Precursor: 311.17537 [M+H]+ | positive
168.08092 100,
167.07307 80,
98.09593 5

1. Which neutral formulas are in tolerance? C19H22N2O2 (-0.1 ppm), C10H24FN6O2P (-0.5 ppm), C9H20F2N8O2 (+1.2 ppm), C12H22N8S (-2.3 ppm), C13H28Cl2N4 (-3.3 ppm); 13 CHNOPSFCl formulas within 5 ppm
2. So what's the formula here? C19H22N2O2
3. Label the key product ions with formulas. 168.08092 C12H10N+, 167.07307 C12H9N+, 98.09593 C6H12N+
4. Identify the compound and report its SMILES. CC1CCC(O)CN1C(=O)c1nc2ccccc2cc1C1CC1
5. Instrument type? Orbitrap ID-X
6. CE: 60% (normalized)
